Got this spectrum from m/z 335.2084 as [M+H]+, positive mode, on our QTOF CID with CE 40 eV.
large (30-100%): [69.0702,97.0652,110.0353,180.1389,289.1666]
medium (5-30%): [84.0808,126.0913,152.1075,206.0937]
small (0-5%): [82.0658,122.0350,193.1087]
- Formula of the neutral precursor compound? C17H26N4O3
- Resolved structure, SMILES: O=C(N1CCC(n2cnc(C(=O)OCC)c2N)CC1)C1(C)CCC1
- Chemical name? ethyl 5-amino-1-[1-(1-methylcyclobutanecarbonyl)piperidin-4-yl]-1H-imidazole-4-carboxylate
